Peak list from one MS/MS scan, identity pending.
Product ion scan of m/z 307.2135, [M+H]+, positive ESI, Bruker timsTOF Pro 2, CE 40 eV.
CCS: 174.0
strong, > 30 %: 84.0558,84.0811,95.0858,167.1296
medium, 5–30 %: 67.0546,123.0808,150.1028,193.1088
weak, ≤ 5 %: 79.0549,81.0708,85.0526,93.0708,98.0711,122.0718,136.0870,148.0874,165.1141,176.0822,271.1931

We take [M+H]+, so the intact neutral weighs 307.2135 - 1.0073 = 306.2062 Da.
Q: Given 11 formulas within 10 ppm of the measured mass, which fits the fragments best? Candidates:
C9H26N10S -0.1 ppm, 92%
C16H26N4O2 +2.1 ppm, 100%
C14H31N2O3P -3.3 ppm, 98%
C9H23FN10O +7.2 ppm, 89%
In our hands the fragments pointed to C16H26N4O2: +2.1 ppm, RDBE 6.
Formulas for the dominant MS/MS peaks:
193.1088 C9H13N4O+, loss of C7H14O
167.1296 C8H15N4+, loss of C8H12O2
150.1028 C8H12N3+, loss of C8H15NO2
123.0808 C8H11O+, loss of C8H16N4O
95.0858 C7H11+, loss of C9H16N4O2
84.0811 C5H10N+, loss of C11H17N3O2; tetrahydropyridinium (piperidine type)
84.0558 C3H6N3+, loss of C13H21NO2
Bond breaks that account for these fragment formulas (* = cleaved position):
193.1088 *C(=O)N1CCCCC1c1n[nH]c(C)n1
167.1296 *N1CCCCC1c1n[nH]c(C)n1
150.1028 *CCCCC(*)c1n[nH]c(C)n1
123.0808 *C(=O)CC1(*)CCCCC1
Assigned: 2-(1-hydroxycyclohexyl)-1-[2-(5-methyl-1H-1,2,4-triazol-3-yl)piperidin-1-yl]ethan-1-one / C16H26N4O2 / Cc1nc(C2CCCCN2C(=O)CC2(O)CCCCC2)n[nH]1
